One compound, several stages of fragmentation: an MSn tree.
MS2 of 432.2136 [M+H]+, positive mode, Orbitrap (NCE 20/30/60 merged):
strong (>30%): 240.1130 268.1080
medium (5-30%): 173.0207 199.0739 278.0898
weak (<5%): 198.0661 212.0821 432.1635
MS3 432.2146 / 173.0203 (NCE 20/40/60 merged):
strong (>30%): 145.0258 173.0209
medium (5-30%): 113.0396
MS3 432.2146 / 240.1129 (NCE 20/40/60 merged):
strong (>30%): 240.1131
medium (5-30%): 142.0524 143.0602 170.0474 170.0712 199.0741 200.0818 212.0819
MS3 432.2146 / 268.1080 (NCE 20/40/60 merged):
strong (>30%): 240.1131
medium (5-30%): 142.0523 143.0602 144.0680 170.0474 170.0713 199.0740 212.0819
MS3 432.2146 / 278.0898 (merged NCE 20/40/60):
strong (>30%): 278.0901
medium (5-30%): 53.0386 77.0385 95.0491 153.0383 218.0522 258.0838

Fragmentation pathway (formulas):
C23H26N7O2+, minus C9H12N4O gives C14H14N3O+
C23H26N7O2+, minus C8H12N4 gives C15H14N3O2+
Q: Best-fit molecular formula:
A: C23H25N7O2
Q: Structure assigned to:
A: 3-METHYL-5-{1-OXO-1-[4-(PYRIMIDIN-2-YL)PIPERAZIN-1-YL]BUTAN-2-YL}-3H,4H,5H-PYRIDAZINO[4,5-B]INDOL-4-ONE
Q: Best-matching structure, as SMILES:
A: CCC(C(=O)N1CCN(c2ncccn2)CC1)n1c2ccccc2c2cnn(C)c(=O)c21
